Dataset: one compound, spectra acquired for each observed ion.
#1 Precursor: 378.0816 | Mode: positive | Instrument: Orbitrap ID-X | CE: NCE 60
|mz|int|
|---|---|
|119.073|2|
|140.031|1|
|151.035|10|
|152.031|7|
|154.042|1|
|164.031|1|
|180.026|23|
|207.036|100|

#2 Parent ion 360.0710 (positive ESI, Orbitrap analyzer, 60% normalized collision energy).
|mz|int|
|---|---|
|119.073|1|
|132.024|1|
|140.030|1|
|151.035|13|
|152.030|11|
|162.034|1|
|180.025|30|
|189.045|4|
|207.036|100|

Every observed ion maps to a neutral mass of 377.0743 from 378.0816 as [M+H]+; 377.0743 from 360.0710 as [M+H-H2O]+.
Formula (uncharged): C18H14ClF2N3O2. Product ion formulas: from the [M+H]+ precursor, 207.036 C10H5F2N2O+. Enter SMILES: O=C(NCC(O)c1cccc(Cl)c1)c1cn[nH]c1-c1c(F)cccc1F.
